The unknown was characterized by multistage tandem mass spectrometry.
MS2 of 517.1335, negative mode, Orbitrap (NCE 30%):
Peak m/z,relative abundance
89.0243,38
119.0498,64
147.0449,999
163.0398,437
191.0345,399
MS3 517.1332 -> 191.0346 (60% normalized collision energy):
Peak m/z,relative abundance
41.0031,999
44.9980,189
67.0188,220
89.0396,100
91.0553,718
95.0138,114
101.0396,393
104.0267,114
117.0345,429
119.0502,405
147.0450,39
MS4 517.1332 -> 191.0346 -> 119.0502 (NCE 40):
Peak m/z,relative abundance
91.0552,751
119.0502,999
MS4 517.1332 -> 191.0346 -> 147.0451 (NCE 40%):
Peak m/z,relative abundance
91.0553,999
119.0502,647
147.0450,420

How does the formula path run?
C25H25O12- -(C15H18O8)-> C10H7O4- -(C2O3)-> C8H7O-
C25H25O12- -(C15H18O8)-> C10H7O4- -(CO2)-> C9H7O2-
The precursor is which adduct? [M-H]-
Suggest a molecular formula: C25H26O12
Into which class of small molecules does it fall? Cinnamic acids and derivatives
NP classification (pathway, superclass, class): Terpenoids > Monoterpenoids
Propose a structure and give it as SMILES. O=C(C=Cc1ccc(O)cc1)OCC1=CC2OC(=O)C3=COC(OC4OC(CO)C(O)C(O)C4O)C1C32
Identify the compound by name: 10-O-Coumaroyl-10-O-deacetylasperuloside
Which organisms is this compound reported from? Daphniphyllum himalense, Daphniphyllum himalaense, Daphniphyllum angustifolium
